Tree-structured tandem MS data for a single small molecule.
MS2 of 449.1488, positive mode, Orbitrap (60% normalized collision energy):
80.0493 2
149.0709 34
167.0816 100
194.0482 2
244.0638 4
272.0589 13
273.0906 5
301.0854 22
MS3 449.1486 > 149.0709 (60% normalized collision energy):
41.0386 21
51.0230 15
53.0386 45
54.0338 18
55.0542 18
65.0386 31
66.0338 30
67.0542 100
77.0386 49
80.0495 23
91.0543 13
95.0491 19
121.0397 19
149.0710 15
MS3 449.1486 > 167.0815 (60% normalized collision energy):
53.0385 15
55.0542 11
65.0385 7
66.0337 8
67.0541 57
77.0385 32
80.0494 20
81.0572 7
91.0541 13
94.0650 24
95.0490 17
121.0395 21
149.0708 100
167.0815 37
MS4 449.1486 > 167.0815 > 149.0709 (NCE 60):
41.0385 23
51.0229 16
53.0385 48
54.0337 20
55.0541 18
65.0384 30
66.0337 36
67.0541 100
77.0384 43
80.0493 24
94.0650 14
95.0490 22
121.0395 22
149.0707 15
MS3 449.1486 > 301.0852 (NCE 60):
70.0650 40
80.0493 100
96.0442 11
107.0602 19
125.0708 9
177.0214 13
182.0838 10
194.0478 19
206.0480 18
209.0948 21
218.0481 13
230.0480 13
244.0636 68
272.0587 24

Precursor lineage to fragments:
C23H22ClN6O2+ -(C15H13ClN4O)-> C8H9N2O+
C23H22ClN6O2+ -(C8H8N2O)-> C15H14ClN4O+
{"adduct": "[M+H]+", "formula": "C23H21ClN6O2", "smiles": "O=C(c1n[nH]c2c1CCCC2)N1CCc2c(nc3cc(-c4ccccc4Cl)[nH]n3c2=O)C1"}
